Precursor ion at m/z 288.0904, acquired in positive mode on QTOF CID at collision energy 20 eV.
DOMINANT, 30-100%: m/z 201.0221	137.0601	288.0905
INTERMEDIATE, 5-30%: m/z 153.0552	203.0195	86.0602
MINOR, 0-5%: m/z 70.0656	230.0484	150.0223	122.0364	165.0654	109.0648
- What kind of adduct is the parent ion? [M+H]+
- Possible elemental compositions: C12H17NO5S (+1.3 ppm), C9H18FNO6S (-2.7 ppm), C13H13N5OS (-3.3 ppm), C8H11ClFN9 (+7.4 ppm); 36 CHNOPSFCl formulas within 10 ppm
- What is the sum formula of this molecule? C12H17NO5S
- What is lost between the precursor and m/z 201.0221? C4H9NO
- Enter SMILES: COc1ccc(S(=O)(=O)N2CC(CO)C2)cc1OC
